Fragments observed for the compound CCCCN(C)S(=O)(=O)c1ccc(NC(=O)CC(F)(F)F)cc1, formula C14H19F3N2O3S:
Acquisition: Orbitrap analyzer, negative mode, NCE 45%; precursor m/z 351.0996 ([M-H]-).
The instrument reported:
267.0806: 33 "C12H15N2O3S-"
241.1011: 13 "C11H17N2O2S-"
211.0179: 35 "C8H7N2O3S-"
201.0403: 32
181.9913: 53 "C7H4NO3S-"
180.9830: 8
155.0042: 22 "C6H5NO2S-"
123.0323: 9
117.0218: 17 "C7H3NO-"
108.9903: 29 "C3F3O-"
92.0501: 18 "C6H6N-"
65.9981: 25
64.9697: 15 "HO2S-"
41.9981: 100 "CNO-"
